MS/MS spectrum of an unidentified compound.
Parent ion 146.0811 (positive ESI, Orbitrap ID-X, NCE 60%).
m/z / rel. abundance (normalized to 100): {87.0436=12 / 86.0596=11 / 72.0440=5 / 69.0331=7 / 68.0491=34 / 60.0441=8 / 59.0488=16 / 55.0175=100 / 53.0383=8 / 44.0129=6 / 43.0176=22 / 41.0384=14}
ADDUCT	[M+H]+
FRAGMENTS	87.0436 C4H7O2+, 86.0596 C4H8NO+, 68.0491 C4H6N+, 59.0488 C3H7O+, 55.0175 C3H3O+, 53.0383 C4H5+, 43.0176 C2H3O+, 41.0384 C3H5+
FORMULA	C6H11NO3
RDBE	2
CLASS	Amino acids, peptides, and analogues
SMILES	COC(=O)CCC(=O)CN
NAME	Methyl aminolevulinate
